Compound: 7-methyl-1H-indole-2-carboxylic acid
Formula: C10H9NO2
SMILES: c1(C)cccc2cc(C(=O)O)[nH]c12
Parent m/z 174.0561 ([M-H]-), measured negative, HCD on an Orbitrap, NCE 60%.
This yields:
strong (>30%): 130.0658 [C9H8N-] 129.0580 [C9H7N-]
medium (5-30%): 114.0346 [C8H4N-] 115.0424 [C8H5N-]
weak (<5%): 161.0478 [C9H7NO2-]
